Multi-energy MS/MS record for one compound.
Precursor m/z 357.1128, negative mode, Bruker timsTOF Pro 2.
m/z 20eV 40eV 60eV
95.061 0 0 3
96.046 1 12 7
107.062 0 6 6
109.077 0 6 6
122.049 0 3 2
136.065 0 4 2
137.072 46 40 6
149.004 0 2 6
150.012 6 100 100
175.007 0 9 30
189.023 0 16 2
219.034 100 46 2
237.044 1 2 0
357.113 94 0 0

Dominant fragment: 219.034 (C11H8ClN2O-) at low energy, 150.012 (C8H5ClN-) at high energy.
Question: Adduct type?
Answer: [M-H]-
Question: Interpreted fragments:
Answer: 219.034 C11H8ClN2O-; 189.023 C10H6ClN2-; 175.007 C9H4ClN2-; 150.012 C8H5ClN-; 137.072 C7H9N2O-; 96.046 C5H6NO-
Question: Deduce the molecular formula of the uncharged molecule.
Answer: C18H19ClN4O2
Question: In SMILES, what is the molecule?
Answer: Cc1n[nH]c(C)c1C1COCCN1C(=O)c1[nH]c2ccccc2c1Cl
